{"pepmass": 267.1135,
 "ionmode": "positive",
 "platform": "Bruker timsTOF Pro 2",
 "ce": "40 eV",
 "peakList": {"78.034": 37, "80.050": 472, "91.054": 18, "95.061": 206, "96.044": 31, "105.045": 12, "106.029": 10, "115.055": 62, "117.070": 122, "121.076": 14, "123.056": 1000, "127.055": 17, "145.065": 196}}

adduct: [M+H]+
candidate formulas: C10H20Cl2N4 (-1.0 ppm), C16H14N2O2 (+2.6 ppm), C14H19O3P (-3.6 ppm), C11H15ClN6 (+5.8 ppm), C12H20ClFO3 (-8.6 ppm); 19 CHNOPSFCl formulas within 10 ppm
formula: C16H14N2O2
smiles: CC(NC(=O)c1ccncc1)c1cc2ccccc2o1
name: N-[1-(1-benzofuran-2-yl)ethyl]pyridine-4-carboxamide
